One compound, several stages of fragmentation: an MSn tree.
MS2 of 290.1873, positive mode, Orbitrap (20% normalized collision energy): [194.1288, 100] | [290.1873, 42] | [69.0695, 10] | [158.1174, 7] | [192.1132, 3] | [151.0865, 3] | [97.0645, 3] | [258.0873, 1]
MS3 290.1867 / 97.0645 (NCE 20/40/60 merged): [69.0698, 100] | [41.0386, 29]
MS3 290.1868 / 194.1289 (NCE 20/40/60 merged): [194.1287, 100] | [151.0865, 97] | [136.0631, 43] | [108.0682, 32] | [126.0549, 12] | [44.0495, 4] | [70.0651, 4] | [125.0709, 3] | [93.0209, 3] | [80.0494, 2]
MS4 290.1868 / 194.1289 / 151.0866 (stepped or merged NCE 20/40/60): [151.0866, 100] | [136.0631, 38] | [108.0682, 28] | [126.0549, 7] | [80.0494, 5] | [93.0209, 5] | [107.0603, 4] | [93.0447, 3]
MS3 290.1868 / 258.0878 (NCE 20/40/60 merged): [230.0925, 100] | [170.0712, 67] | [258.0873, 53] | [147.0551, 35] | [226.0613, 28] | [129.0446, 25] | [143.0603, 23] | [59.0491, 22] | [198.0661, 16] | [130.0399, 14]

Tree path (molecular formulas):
C16H24N3O2+, minus C10H15N3O gives C6H9O+
C16H24N3O2+, minus C6H8O gives C10H16N3O+, minus C2H5N gives C8H11N2O+
Adduct:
[M+H]+
State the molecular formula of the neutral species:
C16H23N3O2
Inferred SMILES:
COc1ccc(N2CCN(C(=O)C3CCCC3)CC2)nc1
